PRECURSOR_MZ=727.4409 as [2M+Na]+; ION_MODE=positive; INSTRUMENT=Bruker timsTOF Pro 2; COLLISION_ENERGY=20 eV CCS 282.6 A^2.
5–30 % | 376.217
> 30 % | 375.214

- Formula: C21H28N4O
- Fragmentation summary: 375.214 C21H28N4NaO+
